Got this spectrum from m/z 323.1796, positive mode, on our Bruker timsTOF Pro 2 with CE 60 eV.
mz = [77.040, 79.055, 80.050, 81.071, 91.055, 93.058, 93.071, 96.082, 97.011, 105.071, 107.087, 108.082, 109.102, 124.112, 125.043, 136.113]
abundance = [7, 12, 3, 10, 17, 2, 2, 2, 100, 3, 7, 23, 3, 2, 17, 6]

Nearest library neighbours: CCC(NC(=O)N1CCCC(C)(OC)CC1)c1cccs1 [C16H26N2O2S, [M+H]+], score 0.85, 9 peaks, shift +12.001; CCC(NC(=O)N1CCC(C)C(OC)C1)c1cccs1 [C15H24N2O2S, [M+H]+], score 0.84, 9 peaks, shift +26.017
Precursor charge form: [M+H]+
Possible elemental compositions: C25H22 (+0.5 ppm), C17H26N2O2S (+2.6 ppm), C14H25ClF2N4 (-3.9 ppm), C19H24F2O2 (-6.6 ppm); 29 CHNOPSFCl formulas within 10 ppm
MolecularFormula: C17H26N2O2S
Exercise: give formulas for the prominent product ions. 125.043 C7H9S+, 108.082 C7H10N+, 107.087 C8H11+, 97.011 C5H5S+, 91.055 C7H7+, 81.071 C6H9+, 79.055 C6H7+, 77.040 C6H5+
functional_groups: amide, alcohol, secondary amine, piperidine, thiophene
2D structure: CC(Cc1cccs1)NC(=O)C1(C2(O)CCNCC2)CCC1
Identified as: 1-(4-hydroxypiperidin-4-yl)-N-[1-(thiophen-2-yl)propan-2-yl]cyclobutane-1-carboxamide
